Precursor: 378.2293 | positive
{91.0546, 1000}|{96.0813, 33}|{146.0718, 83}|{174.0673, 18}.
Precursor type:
[M+H]+
What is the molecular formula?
C22H27N5O
Library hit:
N-[1-(1-benzylpyrrolidin-3-yl)ethyl]-1,6-dimethyl-1H-pyrazolo[3,4-b]pyridine-4-carboxamide
Best-matching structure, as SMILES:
Cc1cc(C(=O)NC(C)C2CCN(Cc3ccccc3)C2)c2cnn(C)c2n1
Which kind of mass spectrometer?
Bruker timsTOF Pro 2
Energy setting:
60 eV
Collision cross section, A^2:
199.5
